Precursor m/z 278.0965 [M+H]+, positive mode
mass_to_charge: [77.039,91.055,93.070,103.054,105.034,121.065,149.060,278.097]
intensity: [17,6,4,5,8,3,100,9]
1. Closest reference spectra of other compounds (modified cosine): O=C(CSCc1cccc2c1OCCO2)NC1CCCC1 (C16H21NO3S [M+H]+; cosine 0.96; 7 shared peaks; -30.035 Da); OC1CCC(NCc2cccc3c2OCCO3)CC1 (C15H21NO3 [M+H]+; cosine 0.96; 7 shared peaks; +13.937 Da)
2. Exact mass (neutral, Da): 277.0885
3. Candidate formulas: C7H14F3N3O5 (+2.4 ppm), C13H15N3O2S (+2.6 ppm), C10H13F6NO (-3.3 ppm); 31 CHNOPSFCl formulas within 10 ppm
4. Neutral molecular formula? C13H15N3O2S
5. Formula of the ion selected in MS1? C13H16N3O2S+
6. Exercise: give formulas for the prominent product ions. 149.060 C9H9O2+, 105.034 C7H5O+, 77.039 C6H5+
7. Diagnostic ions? 91.055 = benzyl/tropylium, 77.039 = phenyl
8. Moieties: benzene ring
9. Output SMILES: CCc1nsc(NCc2cccc3c2OCCO3)n1
10. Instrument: Bruker timsTOF Pro 2
11. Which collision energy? 20/40/60 eV combined
12. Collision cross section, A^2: 158.9
